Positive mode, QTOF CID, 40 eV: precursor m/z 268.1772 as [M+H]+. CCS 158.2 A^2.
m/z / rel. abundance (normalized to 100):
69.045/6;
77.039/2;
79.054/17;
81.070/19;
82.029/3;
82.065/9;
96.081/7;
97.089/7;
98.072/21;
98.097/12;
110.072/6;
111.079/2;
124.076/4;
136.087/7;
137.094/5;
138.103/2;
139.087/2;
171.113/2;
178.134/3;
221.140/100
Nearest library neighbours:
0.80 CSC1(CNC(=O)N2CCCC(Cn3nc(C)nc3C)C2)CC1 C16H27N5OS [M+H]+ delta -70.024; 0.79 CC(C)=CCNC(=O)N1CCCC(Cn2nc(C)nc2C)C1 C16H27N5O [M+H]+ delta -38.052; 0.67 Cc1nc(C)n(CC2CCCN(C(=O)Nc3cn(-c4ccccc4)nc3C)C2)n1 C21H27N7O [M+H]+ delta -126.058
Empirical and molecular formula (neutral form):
C12H21N5O2
Parent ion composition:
C12H22N5O2+
Identify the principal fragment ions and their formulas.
221.140 C11H17N4O+; 136.087 C7H10N3+; 98.097 C6H12N+; 98.072 C4H8N3+; 96.081 C6H10N+; 82.065 C5H8N+; 81.070 C6H9+; 79.054 C6H7+
Annotation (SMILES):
CONC(=O)N1CCCC(Cn2nc(C)nc2C)C1
Name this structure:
3-[(3,5-dimethyl-1H-1,2,4-triazol-1-yl)methyl]-N-methoxypiperidine-1-carboxamide
